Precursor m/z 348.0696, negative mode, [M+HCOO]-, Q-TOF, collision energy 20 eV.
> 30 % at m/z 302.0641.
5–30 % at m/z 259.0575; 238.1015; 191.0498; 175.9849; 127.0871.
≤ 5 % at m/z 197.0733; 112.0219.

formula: C11H17N3O3S2
fragments: 302.0641 C11H16N3O3S2-; 259.0575 C10H15N2O2S2-; 191.0498 C6H11N2O3S-; 175.9849 C5H6NO2S2-; 127.0871 C6H11N2O-
name: (3S,4S)-1-[(2,4-dimethyl-1,3-thiazol-5-yl)sulfonyl]-4-methylpyrrolidine-3-carboxamide
smiles: Cc1nc(C)c(S(=O)(=O)N2CC(C)C(C(N)=O)C2)s1
